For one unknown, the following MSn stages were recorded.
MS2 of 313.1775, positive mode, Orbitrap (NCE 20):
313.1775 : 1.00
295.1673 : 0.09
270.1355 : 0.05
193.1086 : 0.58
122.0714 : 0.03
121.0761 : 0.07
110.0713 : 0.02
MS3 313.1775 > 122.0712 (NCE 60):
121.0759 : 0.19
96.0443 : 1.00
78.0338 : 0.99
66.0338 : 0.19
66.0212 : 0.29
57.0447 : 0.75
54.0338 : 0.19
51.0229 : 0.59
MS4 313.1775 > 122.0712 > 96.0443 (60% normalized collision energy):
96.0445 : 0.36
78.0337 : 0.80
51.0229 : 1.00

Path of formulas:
C16H21N6O+ -(C10H13N3O)-> C6H8N3+
ADDUCT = [M+H]+
FORMULA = C16H20N6O
SMILES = CNc1nc(C)cc(C(=O)N2CCN(c3ccccn3)CC2)n1
